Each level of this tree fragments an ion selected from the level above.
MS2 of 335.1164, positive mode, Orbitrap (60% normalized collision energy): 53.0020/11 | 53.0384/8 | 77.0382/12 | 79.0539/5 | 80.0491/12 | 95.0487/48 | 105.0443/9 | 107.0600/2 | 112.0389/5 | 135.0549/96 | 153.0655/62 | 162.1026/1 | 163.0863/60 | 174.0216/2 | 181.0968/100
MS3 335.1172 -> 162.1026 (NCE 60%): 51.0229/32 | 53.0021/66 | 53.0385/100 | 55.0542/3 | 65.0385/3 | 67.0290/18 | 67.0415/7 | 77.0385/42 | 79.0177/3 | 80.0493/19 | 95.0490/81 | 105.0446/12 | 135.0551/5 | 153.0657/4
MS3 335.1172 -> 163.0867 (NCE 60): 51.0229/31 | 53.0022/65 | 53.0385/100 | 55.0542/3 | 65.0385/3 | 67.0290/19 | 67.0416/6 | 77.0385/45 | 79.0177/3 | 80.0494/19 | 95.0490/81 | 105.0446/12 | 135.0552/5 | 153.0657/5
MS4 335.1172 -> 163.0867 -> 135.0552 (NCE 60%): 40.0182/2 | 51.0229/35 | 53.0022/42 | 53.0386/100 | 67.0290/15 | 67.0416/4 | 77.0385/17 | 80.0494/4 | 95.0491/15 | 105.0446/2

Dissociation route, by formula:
C15H19N4O3S+ -(C6H7NO3S)-> C9H12N3+
C15H19N4O3S+ -(C6H8N2O2S)-> C9H11N2O+ -(C2H4)-> C7H7N2O+
{"adduct": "[M+H]+", "formula": "C15H18N4O3S", "smiles": "CCn1nc(C(=O)Nc2ccnc(S(C)(=O)=O)c2)cc1C1CC1", "name": "5-cyclopropyl-1-ethyl-N-(2-methanesulfonylpyridin-4-yl)-1H-pyrazole-3-carboxamide"}
